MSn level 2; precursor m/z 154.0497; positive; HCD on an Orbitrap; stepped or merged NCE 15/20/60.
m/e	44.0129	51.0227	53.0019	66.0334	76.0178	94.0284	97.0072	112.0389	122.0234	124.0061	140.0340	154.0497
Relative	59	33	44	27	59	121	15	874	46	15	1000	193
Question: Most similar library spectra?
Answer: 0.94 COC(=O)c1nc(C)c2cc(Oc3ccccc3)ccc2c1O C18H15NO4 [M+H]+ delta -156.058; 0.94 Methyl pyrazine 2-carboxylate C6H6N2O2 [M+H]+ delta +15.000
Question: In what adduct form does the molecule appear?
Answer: [M+H]+
Question: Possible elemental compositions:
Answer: C5H9F2NS (+0.3 ppm), C7H7NO3 (-1.1 ppm)
Question: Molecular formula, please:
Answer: C7H7NO3
Question: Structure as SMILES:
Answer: COC(=O)c1ccc(O)cn1
